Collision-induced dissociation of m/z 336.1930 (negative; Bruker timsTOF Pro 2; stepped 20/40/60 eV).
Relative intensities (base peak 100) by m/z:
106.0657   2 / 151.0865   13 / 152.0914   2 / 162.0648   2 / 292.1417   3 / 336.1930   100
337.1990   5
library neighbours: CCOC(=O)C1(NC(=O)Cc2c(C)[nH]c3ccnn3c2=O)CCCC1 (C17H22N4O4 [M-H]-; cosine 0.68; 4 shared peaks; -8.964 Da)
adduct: [M-H]-
candidate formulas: C17H27N3O4 (+0.4 ppm), C15H32NO5P (-4.5 ppm), C10H24FN9O3 (+4.9 ppm), C17H28ClN5 (-9.0 ppm); 25 CHNOPSFCl formulas within 10 ppm
formula: C17H27N3O4
fragments: 151.0865 C8H11N2O-
smiles: CCc1n[nH]c(=O)c(C(=O)N2CC(COC)OC(C)(C)C2)c1CC
name: 5,6-diethyl-4-[6-(methoxymethyl)-2,2-dimethylmorpholine-4-carbonyl]-2,3-dihydropyridazin-3-one
